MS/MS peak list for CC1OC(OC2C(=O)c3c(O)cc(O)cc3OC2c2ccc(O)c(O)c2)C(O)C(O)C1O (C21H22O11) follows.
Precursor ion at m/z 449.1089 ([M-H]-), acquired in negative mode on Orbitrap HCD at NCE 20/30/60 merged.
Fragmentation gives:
# strong
151.0028 [C7H3O4-] 285.0396 [C15H9O6-] 303.0499 [C15H11O7-]
# medium
65.0026 [C4HO-] 83.0132 [C4H3O2-] 107.0132 [C6H3O2-] 123.0444 [C7H7O2-] 125.0236 [C6H5O3-] 150.0314 [C8H6O3-] 151.0392 [C8H7O3-] 152.0107 [C7H4O4-] 178.9976 [C8H3O5-] 180.0054 [C8H4O5-] 297.0971 [C14H17O7-] 449.1082 [C21H21O11-]
# weak
153.0183 [C7H5O4-] 175.0389 [C10H7O3-] 177.0187 [C9H5O4-] 217.0497 [C12H9O4-] 302.0421 [C15H10O7-]
